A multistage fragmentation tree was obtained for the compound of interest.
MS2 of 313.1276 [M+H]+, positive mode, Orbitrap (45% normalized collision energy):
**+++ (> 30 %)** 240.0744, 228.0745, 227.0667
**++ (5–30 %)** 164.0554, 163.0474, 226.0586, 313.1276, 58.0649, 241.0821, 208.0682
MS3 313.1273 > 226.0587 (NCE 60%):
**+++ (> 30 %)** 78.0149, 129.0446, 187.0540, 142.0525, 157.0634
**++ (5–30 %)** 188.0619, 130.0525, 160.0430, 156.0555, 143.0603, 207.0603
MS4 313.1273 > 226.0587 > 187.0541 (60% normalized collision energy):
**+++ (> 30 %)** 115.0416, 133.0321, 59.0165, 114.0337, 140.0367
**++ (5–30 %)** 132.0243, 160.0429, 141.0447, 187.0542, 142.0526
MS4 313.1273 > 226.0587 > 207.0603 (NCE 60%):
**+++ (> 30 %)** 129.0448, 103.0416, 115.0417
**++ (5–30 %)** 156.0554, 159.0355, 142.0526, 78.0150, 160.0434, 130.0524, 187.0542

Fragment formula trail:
C14H16F3N4O+ -(C4H9NO)-> C10H7F3N3+ -(F2H)-> C10H6FN3+
C14H16F3N4O+ -(C4H9NO)-> C10H7F3N3+ -(F)-> C10H7F2N3+
{"formula": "C14H15F3N4O", "smiles": "CCNC(=O)CN(C)c1nc(C(F)(F)F)nc2ccccc12"}
